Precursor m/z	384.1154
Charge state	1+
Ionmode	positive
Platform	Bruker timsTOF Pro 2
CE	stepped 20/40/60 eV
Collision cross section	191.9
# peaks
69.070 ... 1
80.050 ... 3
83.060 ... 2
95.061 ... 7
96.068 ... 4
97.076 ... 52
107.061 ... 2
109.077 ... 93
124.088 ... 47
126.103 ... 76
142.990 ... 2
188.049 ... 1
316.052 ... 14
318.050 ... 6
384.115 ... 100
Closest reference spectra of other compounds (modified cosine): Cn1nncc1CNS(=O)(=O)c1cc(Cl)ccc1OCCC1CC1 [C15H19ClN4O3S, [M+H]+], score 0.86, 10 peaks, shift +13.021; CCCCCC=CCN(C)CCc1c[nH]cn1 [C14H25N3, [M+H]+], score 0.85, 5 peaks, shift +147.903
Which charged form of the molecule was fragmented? [M+H]+
Molecule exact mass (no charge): 383.1070
Which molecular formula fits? C17H22ClN3O3S
Assign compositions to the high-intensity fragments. 316.052 C12H15ClN3O3S+, 126.103 C6H12N3+, 124.088 C6H10N3+, 109.077 C6H9N2+, 97.076 C5H9N2+
Please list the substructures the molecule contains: sulfonamide, benzene ring, pyrazole, aryl chloride
Compound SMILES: Cc1cc(CNS(=O)(=O)c2cc(Cl)ccc2OCC2CCC2)n(C)n1
